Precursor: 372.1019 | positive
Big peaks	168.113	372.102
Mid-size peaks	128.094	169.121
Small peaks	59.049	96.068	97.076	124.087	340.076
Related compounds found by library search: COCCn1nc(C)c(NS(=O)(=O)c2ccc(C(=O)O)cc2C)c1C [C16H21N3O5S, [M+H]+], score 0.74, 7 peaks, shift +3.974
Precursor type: [M+H]+
Possible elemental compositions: C12H23Cl2N5O2S (-0.9 ppm), C16H11F2N7O2 (+1.1 ppm), C15H18FN3O5S (-1.3 ppm), C19H10FN7O (+4.1 ppm); 61 CHNOPSFCl formulas within 5 ppm
Anyone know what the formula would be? C15H18FN3O5S
Contained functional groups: carboxylic acid, methoxy, sulfonamide, benzene ring, pyrazole, aryl fluoride
Propose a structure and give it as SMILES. COCCn1nc(C)c(NS(=O)(=O)c2ccc(C(=O)O)c(F)c2)c1C
Instrument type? Orbitrap ID-X
CE: 20% (normalized)
